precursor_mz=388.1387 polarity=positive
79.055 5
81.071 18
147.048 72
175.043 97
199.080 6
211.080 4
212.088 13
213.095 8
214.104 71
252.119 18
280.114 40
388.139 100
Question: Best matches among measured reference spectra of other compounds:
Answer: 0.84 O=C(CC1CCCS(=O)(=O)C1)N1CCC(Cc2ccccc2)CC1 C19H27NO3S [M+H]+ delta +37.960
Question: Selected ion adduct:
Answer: [M+H]+
Question: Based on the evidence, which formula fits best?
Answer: C21H22FNO3S
Question: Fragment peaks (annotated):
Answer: 214.104 C14H13FN+, 175.043 C7H11O3S+, 147.048 C6H11O2S+
Question: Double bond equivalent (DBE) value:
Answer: 11
Question: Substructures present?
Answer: amide; sulfone; benzene ring; aryl fluoride
Question: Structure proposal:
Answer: O=C(CC1CCCS(=O)(=O)C1)N1CCc2cc(-c3cccc(F)c3)ccc21
Question: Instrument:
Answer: Bruker timsTOF Pro 2
Question: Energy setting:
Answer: 20/40/60 eV combined
Question: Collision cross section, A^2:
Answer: 196.4
